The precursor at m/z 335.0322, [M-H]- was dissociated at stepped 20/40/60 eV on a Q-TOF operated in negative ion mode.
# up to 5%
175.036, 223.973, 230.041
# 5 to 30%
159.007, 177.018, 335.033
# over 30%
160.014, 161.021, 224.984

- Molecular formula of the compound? C12H11F3N2O4S
- Structure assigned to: N-(3,5-dimethyl-1,2-oxazol-4-yl)-3-hydroxy-5-(trifluoromethyl)benzene-1-sulfonamide
- SMILES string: Cc1noc(C)c1NS(=O)(=O)c1cc(O)cc(C(F)(F)F)c1
